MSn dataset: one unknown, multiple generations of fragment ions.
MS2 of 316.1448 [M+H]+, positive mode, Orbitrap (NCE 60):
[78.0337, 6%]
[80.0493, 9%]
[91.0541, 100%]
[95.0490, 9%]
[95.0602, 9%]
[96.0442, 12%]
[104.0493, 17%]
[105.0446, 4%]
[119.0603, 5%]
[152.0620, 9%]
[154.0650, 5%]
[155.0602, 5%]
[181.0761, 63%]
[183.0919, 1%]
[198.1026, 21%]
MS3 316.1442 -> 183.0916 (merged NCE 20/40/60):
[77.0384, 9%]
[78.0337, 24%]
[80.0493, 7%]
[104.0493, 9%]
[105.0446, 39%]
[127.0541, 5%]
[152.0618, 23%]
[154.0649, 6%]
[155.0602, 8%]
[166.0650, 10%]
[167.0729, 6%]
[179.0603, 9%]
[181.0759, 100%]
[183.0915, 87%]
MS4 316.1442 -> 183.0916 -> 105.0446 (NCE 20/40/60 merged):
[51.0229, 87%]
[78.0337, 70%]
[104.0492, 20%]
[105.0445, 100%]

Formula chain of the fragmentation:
C20H18N3O+ -(C8H7NO)-> C12H11N2+ -(C6H6)-> C6H5N2+
- Empirical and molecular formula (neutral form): C20H17N3O
- Identify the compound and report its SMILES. O=C(Cc1ccccc1)NN=C(c1ccccc1)c1cccnc1
